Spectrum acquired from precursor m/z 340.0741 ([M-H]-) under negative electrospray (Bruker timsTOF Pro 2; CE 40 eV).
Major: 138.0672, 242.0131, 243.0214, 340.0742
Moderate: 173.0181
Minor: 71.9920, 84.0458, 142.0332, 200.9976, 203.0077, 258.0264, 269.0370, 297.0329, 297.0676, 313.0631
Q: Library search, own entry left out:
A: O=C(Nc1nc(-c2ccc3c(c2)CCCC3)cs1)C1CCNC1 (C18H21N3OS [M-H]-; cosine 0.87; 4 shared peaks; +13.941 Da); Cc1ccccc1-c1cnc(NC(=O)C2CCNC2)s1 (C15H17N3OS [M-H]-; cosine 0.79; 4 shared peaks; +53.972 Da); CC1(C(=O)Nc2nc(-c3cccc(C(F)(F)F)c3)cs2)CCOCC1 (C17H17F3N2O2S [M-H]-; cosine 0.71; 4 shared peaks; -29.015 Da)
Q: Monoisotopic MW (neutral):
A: 341.0810
Q: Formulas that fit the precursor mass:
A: C15H14F3N3OS (+1.2 ppm), C12H15F4N3O2S (-2.2 ppm), C7H15F4N5O4S (+9.6 ppm); 90 CHNOPSFCl formulas within 10 ppm
Q: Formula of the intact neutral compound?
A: C15H14F3N3OS
Q: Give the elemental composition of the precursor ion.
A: C15H13F3N3OS-
Q: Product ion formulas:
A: 297.0676 C14H12F3N2S-; 243.0214 C10H6F3N2S-; 242.0131 C10H5F3N2S-; 173.0181 C9H5N2S-
Q: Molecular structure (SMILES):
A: O=C(Nc1nc(-c2ccccc2C(F)(F)F)cs1)C1CCNC1
Q: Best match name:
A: N-{4-[2-(trifluoromethyl)phenyl]-1,3-thiazol-2-yl}pyrrolidine-3-carboxamide
